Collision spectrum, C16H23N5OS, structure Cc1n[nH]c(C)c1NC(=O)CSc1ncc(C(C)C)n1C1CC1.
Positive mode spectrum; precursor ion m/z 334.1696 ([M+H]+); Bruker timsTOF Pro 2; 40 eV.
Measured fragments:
Product m/z rel_int     label
223.091     100         C11H15N2OS+
153.049     92          C7H9N2S+
181.080     84          C9H13N2S+
195.096     55          C10H15N2S+
161.108     30
183.096     27          C9H15N2S+
167.064     20          C8H11N2S+
83.991      20
124.089     18
139.033     15          C6H7N2S+
316.160     14          C16H22N5S+
92.051      12          C6H6N+
149.108     12          C9H13N2+
126.038     11          C6H8NS+
141.049     11          C6H9N2S+
181.044     9           C8H9N2OS+
148.100     8           C9H12N2+
123.094     8
109.077     8           C6H9N2+
